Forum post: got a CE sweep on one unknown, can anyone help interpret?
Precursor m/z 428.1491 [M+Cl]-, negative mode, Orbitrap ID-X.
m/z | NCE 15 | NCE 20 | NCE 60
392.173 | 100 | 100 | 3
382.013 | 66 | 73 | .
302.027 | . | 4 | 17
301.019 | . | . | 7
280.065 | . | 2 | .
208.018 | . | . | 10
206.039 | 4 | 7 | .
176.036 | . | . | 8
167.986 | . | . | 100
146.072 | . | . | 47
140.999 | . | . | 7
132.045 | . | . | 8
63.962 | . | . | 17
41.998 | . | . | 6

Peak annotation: 392.173 C21H22N5O3-; 146.072 C8H8N3-. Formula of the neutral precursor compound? C21H23N5O3. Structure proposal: Cc1c(NC(=O)c2cnc3c(c2)c(C)nn3C)cccc1C(=O)N1CCOCC1.
